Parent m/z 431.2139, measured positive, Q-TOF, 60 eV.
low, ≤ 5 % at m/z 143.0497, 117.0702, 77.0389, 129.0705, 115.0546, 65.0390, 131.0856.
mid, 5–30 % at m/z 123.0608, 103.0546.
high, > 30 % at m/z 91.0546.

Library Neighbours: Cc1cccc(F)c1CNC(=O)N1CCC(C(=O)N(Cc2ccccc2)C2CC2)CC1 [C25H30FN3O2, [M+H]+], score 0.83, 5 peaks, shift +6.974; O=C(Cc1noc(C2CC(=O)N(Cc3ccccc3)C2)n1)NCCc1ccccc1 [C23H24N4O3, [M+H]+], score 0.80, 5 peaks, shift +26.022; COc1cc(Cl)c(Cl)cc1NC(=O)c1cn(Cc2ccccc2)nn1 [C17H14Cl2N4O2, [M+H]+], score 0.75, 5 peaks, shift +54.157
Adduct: [M+H]+
Neutral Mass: 430.2057
Formula: C27H27FN2O2
Smiles: O=C(NCCc1ccc(F)cc1)C1CCC(=O)N(Cc2ccccc2)C1c1ccccc1
Name: 1-benzyl-N-[2-(4-fluorophenyl)ethyl]-6-oxo-2-phenylpiperidine-3-carboxamide
